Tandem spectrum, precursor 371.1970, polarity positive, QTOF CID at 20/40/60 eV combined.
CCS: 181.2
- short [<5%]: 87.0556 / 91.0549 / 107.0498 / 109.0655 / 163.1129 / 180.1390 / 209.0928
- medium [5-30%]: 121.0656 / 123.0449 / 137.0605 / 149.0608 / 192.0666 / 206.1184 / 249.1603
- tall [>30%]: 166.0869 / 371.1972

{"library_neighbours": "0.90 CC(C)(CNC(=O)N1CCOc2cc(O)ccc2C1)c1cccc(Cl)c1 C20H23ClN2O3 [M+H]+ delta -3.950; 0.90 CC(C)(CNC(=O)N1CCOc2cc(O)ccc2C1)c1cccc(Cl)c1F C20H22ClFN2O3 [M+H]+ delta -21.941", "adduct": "[M+H]+", "neutral_mass": "370.1893", "formula": "C21H26N2O4", "fragments": "192.0666 C10H10NO3+, 166.0869 C9H12NO2+, 149.0608 C9H9O2+, 123.0449 C7H7O2+, 121.0656 C8H9O+", "groups": "phenol, methoxy, urea, benzene ring", "smiles": "COc1cccc(C(C)(C)CNC(=O)N2CCOc3cc(O)ccc3C2)c1"}
